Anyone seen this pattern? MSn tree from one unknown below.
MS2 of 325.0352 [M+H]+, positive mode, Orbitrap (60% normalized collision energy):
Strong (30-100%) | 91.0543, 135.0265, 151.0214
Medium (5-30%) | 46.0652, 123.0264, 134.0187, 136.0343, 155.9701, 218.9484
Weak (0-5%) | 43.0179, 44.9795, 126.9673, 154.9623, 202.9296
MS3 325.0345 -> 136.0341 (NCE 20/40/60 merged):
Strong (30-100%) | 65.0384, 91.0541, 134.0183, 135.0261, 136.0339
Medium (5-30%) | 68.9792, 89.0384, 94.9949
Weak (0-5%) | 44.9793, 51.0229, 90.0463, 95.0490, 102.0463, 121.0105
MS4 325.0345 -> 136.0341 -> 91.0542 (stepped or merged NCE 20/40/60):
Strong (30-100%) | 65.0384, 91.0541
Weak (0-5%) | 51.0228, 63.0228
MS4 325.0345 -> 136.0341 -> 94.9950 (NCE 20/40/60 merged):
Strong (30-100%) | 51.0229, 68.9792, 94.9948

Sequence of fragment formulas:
C10H17N2O4S3+ -(C2H9N2O4S2)-> C8H8S+ -(CHS)-> C7H7+
C10H17N2O4S3+ -(C2H9N2O4S2)-> C8H8S+ -(C3H5)-> C5H3S+
Give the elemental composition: C10H16N2O4S3. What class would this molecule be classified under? Thiophenes / 2,3,5-trisubstituted thiophenes. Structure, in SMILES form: CCNC1CC(C)S(=O)(=O)c2sc(S(N)(=O)=O)cc21. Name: dorzolamide.
